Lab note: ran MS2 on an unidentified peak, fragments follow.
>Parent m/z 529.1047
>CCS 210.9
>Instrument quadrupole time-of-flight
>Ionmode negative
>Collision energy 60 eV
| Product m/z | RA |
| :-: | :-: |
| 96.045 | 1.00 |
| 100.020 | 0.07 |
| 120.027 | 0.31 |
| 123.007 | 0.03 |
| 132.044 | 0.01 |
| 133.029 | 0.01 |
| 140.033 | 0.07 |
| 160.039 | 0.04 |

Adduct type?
[2M-H]-
Q: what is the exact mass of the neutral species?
265.0562
What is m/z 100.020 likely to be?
C7H2N-
Molecular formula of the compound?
C10H10F3NO4
Calc. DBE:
5
Elucidated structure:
O=C(CCC(F)(F)F)NCc1ccc(C(=O)O)o1
